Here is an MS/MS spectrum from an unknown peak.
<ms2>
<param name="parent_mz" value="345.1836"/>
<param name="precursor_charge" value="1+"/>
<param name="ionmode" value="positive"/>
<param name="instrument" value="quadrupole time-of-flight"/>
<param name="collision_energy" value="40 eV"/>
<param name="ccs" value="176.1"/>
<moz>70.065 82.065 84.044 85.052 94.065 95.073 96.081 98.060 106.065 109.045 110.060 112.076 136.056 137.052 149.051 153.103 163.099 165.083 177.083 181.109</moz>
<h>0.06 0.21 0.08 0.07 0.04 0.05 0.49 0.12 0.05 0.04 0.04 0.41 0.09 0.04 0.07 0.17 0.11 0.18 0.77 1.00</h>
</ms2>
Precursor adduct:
[M+H]+
Calculated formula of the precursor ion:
C17H22FN6O+
Annotated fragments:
181.109 C8H13N4O+; 177.083 C10H10FN2+; 96.081 C6H10N+
What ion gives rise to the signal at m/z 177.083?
C10H10FN2+
Give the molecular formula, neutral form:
C17H21FN6O
Functional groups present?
alcohol; tertiary amine; benzene ring; pyrrolidine; imidazole; aryl fluoride
Name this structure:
1-[(1-ethyl-4-fluoro-1H-1,3-benzodiazol-2-yl)methyl]-3-[(1H-1,2,3-triazol-1-yl)methyl]pyrrolidin-3-ol
2D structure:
CCn1c(CN2CCC(O)(Cn3ccnn3)C2)nc2c(F)cccc21
